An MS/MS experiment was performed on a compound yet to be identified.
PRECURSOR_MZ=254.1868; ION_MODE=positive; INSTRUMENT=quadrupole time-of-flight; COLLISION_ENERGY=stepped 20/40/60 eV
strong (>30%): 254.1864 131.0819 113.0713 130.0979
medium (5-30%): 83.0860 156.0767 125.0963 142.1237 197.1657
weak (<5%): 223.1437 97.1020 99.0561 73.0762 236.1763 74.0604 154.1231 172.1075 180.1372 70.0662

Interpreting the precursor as [M+H]+ gives M = 254.1868 - 1.0073, i.e. 253.1795 Da.
Tolerance 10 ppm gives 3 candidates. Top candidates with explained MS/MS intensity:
C13H23N3O2 +2.0 ppm, 100%
C10H24FN3O3 -2.6 ppm, 4%
C8H24ClN7 +5.3 ppm, 6%
Peak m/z 142.1237 is consistent with C8H16NO+, a subformula of C13H23N3O2 but not of C8H24ClN7.
Assigned: C13H23N3O2; ppm error +2.0; rings + double bonds 4.
Assign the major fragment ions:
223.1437 C12H19N2O2+, loss of methylamine (CH5N)
197.1657 C11H21N2O+, loss of C2H3NO
156.0767 C6H10N3O2+, loss of C7H14
142.1237 C8H16NO+, loss of C5H8N2O
130.0979 C5H12N3O+, loss of C8H12O
125.0963 C8H13O+, loss of C5H11N3O
113.0713 C5H9N2O+, loss of C8H15NO
83.0860 C6H11+, loss of C7H13N3O2
Candidate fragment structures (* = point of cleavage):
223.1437 *C(=O)NC1CN(C(=O)CC(C)(C)C2CC2)C1
197.1657 *NC1CN(C(=O)CC(C)(C)C2CC2)C1
156.0767 *C(=O)N1CC(NC(=O)NC)C1
130.0979 *N1CC(NC(=O)NC)C1
Compound: CNC(=O)NC1CN(C(=O)CC(C)(C)C2CC2)C1; Formula: C13H23N3O2
